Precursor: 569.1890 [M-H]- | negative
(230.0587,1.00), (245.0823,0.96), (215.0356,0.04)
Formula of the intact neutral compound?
C26H34O14
Superclass/class:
Organic oxygen compounds > Organooxygen compounds
Biosynthetic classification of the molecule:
Polyketides / Naphthalenes
Resolved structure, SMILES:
COc1cc(OC2OC(COC3OC(CO)C(O)C(O)C3O)C(O)C(O)C2O)c2c(O)c(C(C)=O)c(C)cc2c1
Structure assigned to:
Torachrysone gentiobioside
What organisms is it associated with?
Senna tora
MS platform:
Orbitrap ID-X
Which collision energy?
60% (normalized)
